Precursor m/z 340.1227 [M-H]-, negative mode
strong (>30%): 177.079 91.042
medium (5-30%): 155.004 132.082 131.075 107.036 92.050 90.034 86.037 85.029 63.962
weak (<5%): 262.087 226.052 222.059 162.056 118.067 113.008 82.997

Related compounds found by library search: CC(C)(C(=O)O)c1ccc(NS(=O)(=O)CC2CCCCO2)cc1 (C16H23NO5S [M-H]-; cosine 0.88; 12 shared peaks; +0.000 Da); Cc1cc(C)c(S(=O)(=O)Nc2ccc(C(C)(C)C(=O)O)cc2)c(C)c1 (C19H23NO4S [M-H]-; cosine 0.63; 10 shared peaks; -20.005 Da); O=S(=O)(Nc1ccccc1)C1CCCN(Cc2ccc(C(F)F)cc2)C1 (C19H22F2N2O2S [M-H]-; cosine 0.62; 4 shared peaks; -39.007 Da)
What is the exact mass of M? 341.1297
Proposed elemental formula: C16H23NO5S
Determine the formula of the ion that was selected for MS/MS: C16H22NO5S-
Peak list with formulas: 155.004 C6H5NO2S-, 132.082 C9H10N-, 131.075 C9H9N-, 92.050 C6H6N-, 90.034 C6H4N-, 86.037 C4H6O2-, 85.029 C4H5O2-, 63.962 O2S-
Structural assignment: COC1(CS(=O)(=O)Nc2ccc(C(C)(C)C(=O)O)cc2)CCC1
Instrument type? Bruker timsTOF Pro 2
CE: 60 eV
Collision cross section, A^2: 182.7
